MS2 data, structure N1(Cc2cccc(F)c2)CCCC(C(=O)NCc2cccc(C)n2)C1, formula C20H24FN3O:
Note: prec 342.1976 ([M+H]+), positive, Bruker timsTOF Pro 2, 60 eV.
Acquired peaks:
strong (>30%): 109.045
medium (5-30%): 83.029 106.066
weak (<5%): 192.119
